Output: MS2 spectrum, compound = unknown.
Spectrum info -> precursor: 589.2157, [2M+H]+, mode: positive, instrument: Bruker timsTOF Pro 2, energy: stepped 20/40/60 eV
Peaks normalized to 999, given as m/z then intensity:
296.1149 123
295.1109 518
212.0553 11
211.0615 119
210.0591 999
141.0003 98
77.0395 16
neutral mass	294.1038
precursor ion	C28H37N4O6S2+
fragments	295.1109 C14H19N2O3S+, 210.0591 C10H12NO2S+, 141.0003 C6H5O2S+
formula	C14H18N2O3S
rdbe	7
groups	amide, sulfonamide, benzene ring, pyrrolidine
smiles	O=C(NC1CC1)C1CCCN1S(=O)(=O)c1ccccc1
